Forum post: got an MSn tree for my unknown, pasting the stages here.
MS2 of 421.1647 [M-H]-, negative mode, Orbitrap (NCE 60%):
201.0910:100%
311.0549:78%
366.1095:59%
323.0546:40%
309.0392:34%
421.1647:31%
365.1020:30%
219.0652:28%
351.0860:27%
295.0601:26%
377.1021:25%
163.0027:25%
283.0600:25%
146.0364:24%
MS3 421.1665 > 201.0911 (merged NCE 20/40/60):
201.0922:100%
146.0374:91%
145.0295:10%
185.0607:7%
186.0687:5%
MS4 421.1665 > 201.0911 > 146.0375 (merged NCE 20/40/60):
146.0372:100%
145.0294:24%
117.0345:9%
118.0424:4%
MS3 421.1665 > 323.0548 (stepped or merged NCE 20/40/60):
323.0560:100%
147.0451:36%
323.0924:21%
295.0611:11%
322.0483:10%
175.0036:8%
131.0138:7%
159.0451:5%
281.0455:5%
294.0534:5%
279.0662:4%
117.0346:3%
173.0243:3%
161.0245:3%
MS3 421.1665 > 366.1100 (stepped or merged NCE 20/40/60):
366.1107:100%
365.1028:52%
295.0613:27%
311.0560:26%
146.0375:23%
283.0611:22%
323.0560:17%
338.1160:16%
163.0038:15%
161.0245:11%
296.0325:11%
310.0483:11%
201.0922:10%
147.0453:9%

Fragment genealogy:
C25H25O6- -(C12H12O4)-> C13H13O2- -(C4H7)-> C9H6O2-
C25H25O6- -(C4H7)-> C21H18O6-
Formula: C25H26O6
Smiles: CC(C)=CCc1cc(-c2cc(=O)c3c(O)cc(O)c(CC=C(C)C)c3o2)cc(O)c1O
Name: Epimedokoreanin B
